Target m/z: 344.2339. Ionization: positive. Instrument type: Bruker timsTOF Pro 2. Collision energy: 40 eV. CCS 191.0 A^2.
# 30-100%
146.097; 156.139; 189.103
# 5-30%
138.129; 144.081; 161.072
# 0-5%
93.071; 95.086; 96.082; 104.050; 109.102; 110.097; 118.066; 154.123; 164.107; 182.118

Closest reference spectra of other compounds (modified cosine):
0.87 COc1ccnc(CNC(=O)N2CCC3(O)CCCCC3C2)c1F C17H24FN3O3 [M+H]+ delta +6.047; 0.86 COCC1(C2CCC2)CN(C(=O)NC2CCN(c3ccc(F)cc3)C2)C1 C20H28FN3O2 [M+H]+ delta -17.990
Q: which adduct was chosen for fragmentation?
[M+H]+
Formula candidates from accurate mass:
C20H29N3O2 (+1.9 ppm), C10H27F2N9O2 (+3.0 ppm), C15H30ClN7 (+4.4 ppm), C14H31F2N3O4 (-4.8 ppm), C15H27F2N7 (-8.7 ppm); 21 CHNOPSFCl formulas within 10 ppm
Neutral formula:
C20H29N3O2
Report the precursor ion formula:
C20H30N3O2+
Best-matching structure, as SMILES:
O=C(NC1CCN(c2ccccc2)C1)N1CCC(C2CCCO2)CC1
Compound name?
4-(oxolan-2-yl)-N-(1-phenylpyrrolidin-3-yl)piperidine-1-carboxamide
